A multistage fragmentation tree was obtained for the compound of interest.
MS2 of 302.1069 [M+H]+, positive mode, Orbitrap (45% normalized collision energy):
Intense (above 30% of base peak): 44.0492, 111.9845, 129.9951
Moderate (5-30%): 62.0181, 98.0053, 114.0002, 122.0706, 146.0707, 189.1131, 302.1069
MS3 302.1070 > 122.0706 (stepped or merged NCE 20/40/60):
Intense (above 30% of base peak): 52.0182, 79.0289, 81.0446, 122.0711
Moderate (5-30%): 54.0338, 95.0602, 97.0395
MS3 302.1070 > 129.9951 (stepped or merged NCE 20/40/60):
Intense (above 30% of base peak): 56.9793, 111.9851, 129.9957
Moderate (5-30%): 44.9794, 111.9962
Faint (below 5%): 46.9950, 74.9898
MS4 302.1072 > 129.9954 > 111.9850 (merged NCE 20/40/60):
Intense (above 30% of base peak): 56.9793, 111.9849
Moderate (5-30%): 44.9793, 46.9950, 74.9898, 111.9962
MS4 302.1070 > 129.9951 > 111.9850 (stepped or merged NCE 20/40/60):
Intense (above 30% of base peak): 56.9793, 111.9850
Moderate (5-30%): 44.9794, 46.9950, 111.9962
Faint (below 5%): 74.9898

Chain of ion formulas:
C14H16N5OS+ -(C8H8N2OS)-> C6H8N3+
FORMULA: C14H15N5OS
SMILES: O=C(c1cscn1)N1CC2CN(c3cnccn3)CC2C1
